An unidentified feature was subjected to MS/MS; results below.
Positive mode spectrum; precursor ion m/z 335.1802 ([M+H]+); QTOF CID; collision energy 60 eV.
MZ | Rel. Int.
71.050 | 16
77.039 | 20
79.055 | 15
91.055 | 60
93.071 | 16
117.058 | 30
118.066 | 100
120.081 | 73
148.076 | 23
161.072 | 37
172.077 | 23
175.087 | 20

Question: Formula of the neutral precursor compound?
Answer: C18H26N2O2S
Question: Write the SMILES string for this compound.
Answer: Cc1c(NCCC2CCCO2)cccc1C(=O)N1CCSCC1
